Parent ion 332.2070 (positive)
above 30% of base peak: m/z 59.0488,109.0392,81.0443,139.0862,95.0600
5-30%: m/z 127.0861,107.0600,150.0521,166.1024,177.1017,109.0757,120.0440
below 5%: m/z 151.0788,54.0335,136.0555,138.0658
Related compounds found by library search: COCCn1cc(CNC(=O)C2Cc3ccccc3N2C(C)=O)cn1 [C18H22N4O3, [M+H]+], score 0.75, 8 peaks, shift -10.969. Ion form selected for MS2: [M+H]+. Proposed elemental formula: C17H25N5O2. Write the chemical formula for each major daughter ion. 139.0862 C7H11N2O+, 109.0392 C5H5N2O+, 95.0600 C5H7N2+, 81.0443 C4H5N2+, 59.0488 C3H7O+. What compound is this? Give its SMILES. COCCn1cc(CNC(=O)c2cnn(C3CCCC3)c2C)cn1. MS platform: Orbitrap ID-X. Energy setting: NCE 60.
